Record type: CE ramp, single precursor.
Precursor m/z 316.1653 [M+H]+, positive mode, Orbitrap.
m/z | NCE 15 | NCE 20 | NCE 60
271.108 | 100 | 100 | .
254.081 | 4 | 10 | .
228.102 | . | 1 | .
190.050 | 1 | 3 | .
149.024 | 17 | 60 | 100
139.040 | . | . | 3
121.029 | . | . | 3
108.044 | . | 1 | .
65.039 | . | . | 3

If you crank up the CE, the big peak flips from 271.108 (C15H15N2O3+) to 149.024 (C8H5O3+).
FRAGMENTS: 271.108 C15H15N2O3+; 254.081 C15H12NO3+; 149.024 C8H5O3+
FORMULA: C17H21N3O3
SMILES: CN(C)C(CNC(=O)c1ccc2c(c1)OCO2)c1cccn1C
